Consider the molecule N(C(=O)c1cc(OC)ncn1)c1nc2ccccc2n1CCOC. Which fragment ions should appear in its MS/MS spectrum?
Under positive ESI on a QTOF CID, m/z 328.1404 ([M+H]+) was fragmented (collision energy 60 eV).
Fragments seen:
160.0508 100
70.0290 22
132.0578 21
111.0555 17
186.0666 13
218.0926 10
158.0714 7
117.0447 5
174.0662 5
119.0605 5
159.0435 5
105.0447 4
157.0642 4
92.0497 3
131.0607 3
146.0716 3
144.0564 3
82.0287 2
